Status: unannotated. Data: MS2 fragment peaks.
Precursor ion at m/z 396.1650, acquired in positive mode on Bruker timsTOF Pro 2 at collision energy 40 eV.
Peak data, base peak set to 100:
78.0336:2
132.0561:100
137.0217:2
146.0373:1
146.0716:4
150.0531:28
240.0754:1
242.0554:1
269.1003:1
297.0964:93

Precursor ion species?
[M+H]+
Q: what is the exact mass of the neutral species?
395.1569
Q: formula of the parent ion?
C18H21F3N5O2+
Key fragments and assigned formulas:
297.0964 C13H12F3N4O+, 150.0531 C6H7F3N+, 146.0716 C8H8N3+, 132.0561 C7H6N3+
Can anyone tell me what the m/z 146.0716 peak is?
C8H8N3+
Q: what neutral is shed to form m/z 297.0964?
C5H9NO
Predicted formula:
C18H20F3N5O2
Anyone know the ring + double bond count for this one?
10
Can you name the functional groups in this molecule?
amide; tertiary amine; pyridine; pyrrolidine; trifluoromethyl
Output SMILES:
CN(C(=O)CN1CCC(c2nc(-c3ccncc3)no2)(C(F)(F)F)C1)C1CC1
